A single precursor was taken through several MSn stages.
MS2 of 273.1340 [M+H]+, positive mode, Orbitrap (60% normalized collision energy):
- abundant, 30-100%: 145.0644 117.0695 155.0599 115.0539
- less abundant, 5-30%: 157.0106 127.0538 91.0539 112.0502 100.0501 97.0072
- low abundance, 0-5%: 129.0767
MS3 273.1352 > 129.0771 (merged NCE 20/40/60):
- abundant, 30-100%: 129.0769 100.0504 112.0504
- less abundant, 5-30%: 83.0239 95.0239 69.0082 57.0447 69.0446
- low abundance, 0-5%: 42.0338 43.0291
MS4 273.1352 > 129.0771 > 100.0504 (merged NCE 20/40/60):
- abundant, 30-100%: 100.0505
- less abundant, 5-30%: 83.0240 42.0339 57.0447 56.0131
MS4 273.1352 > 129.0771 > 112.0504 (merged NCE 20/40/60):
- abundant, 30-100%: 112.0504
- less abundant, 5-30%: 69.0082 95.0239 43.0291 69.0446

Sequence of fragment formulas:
C14H17N4O2+ -(C10H8O)-> C4H9N4O+ -(CH3N)-> C3H6N3O+
C14H17N4O2+ -(C10H8O)-> C4H9N4O+ -(H3N)-> C4H6N3O+
Formula: C14H16N4O2
Smiles: O=C(NCCc1n[nH]c(=O)[nH]1)C1CC1c1ccccc1
